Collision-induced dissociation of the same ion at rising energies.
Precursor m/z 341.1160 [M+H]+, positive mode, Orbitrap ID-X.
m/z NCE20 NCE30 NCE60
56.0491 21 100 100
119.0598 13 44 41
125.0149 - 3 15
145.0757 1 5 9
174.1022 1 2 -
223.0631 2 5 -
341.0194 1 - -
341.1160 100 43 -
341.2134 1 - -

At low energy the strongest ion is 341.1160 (C18H18ClN4O+), but at high energy 56.0491 (C3H6N+) outgrows it.
Q: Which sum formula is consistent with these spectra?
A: C18H17ClN4O
Q: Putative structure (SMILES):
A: O=C(NCc1ccc(Cl)cc1)N1CC(n2cnc3ccccc32)C1
